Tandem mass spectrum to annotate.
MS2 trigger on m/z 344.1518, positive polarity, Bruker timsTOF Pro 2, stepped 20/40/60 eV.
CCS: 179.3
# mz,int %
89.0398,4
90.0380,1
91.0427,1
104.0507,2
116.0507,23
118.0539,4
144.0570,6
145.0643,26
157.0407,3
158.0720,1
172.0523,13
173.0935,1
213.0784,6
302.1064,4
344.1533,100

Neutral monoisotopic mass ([M+H]+): 344.1518 - 1.0073 = 343.1445 Da
Only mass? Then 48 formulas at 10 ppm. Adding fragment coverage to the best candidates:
C17H18FN5O2 +0.2 ppm, 94%
C18H22N3O2P -1.3 ppm, 87%
C12H19ClFN9 +2.7 ppm, 98%
C20H17N5O +3.5 ppm, 98%
C17H21N5OS -6.3 ppm, 94%
Tie-break: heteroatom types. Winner C20H17N5O (+3.5 ppm, RDBE 15); runner-up C12H19ClFN9 needs more element kinds.
Observed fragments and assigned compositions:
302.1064 C17H12N5O+, loss of C3H6
213.0784 C11H9N4O+, loss of C9H9N
172.0523 C9H6N3O+, loss of C11H12N2
145.0643 C10H9O+, loss of C10H9N5
144.0570 C8H6N3+, loss of C12H12N2O
116.0507 C8H6N+, loss of C12H12N4O
89.0398 C7H5+, loss of C13H13N5O
For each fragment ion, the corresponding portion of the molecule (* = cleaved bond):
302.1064 *N(Cc1cccc(C#N)c1)C(=O)c1ccc(-c2ncn[nH]2)cc1
213.0784 *CN(C*)C(=O)c1ccc(-c2ncn[nH]2)cc1
172.0523 *C(=O)c1ccc(-c2ncn[nH]2)cc1
144.0570 *c1ccc(-c2ncn[nH]2)cc1
Record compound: N-[(3-cyanophenyl)methyl]-N-(prop-2-en-1-yl)-4-(1H-1,2,4-triazol-5-yl)benzamide [C20H17N5O] C=CCN(Cc1cccc(C#N)c1)C(=O)c1ccc(-c2ncn[nH]2)cc1
